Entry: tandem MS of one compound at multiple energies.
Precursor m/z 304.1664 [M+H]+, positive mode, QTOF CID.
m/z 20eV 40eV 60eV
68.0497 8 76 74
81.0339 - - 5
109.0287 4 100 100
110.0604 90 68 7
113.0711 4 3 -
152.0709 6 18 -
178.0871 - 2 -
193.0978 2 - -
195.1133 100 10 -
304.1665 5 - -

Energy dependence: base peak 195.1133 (C10H15N2O2+) at low CE -> 109.0287 (C6H5O2+) at high CE.
{"formula": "C16H21N3O3", "name": "1-[(3,5-dimethyl-1,2-oxazol-4-yl)methyl]-4-(3-methylfuran-2-carbonyl)piperazine", "smiles": "c1(C)noc(C)c1CN1CCN(C(=O)c2occc2C)CC1"}
